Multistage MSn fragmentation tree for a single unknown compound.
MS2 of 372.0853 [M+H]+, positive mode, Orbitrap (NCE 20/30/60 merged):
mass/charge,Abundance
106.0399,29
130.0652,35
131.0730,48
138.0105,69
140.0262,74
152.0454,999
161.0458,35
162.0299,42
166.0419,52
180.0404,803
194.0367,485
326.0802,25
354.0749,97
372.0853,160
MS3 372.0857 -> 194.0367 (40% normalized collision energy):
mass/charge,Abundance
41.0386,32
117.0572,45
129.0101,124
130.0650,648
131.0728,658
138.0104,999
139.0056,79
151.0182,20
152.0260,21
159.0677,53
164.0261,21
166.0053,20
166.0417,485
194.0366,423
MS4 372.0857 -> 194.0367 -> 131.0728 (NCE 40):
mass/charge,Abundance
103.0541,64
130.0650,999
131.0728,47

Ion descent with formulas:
C17H15ClN5O3+ -(C7H6N4O2)-> C10H9ClNO+ -(CClO)-> C9H9N+
Q: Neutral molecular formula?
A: C17H14ClN5O3
Q: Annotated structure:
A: O=C(NC1CCN(c2cccc(Cl)c2)C1=O)c1ccc2[nH]c(=O)[nH]c2n1
